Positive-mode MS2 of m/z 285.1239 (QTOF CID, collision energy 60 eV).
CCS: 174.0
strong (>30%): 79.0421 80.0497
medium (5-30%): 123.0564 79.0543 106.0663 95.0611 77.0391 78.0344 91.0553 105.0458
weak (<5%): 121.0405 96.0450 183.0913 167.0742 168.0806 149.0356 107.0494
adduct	[M+H]+
formula	C16H16N2O3
smiles	CC(C(=O)O)C(NC(=O)c1ccncc1)c1ccccc1
